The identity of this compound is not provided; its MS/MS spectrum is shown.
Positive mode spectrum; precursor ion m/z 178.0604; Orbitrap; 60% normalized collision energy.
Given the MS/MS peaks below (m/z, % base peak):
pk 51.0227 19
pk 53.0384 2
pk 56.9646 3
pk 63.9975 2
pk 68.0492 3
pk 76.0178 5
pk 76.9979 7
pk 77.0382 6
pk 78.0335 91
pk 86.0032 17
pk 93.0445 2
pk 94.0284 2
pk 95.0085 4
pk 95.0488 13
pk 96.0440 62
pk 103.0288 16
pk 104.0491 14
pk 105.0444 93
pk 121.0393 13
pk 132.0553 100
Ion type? [M+H]+. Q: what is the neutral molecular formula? C8H7N3O2. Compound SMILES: O=C(O)Cn1ncc2cccnc21.
